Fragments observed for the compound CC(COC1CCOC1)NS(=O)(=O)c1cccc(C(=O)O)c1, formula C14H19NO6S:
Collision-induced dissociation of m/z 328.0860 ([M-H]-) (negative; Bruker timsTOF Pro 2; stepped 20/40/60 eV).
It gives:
peak_mz = { 87.0451,93.0338,141.0009,156.0123,208.0640,214.0539,226.0511,226.0558,328.0854 };
intensity = { 9,3,33,39,49,98,3,3,100 };
